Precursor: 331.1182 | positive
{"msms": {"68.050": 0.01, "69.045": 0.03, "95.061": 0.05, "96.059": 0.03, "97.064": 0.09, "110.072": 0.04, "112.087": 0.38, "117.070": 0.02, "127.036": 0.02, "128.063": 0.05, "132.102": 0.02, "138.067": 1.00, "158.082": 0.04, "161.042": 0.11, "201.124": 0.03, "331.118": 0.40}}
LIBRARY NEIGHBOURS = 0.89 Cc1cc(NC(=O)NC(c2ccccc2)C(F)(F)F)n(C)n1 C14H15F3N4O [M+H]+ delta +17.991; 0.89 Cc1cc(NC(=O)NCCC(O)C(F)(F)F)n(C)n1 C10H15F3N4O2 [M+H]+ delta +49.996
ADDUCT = [M+H]+
FORMULA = C14H14F4N4O
FRAGMENTS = 138.067 C6H8N3O+; 112.087 C5H10N3+; 110.072 C5H8N3+; 95.061 C5H7N2+
GROUPS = urea; benzene ring; pyrazole; trifluoromethyl; aryl fluoride
NAME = 3-(1,3-dimethyl-1H-pyrazol-5-yl)-1-[2,2,2-trifluoro-1-(4-fluorophenyl)ethyl]urea
SMILES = c1cc(F)ccc1C(NC(=O)Nc1cc(C)nn1C)C(F)(F)F
INSTRUMENT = Bruker timsTOF Pro 2
COLLISION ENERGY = 20/40/60 eV combined
CCS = 176.0
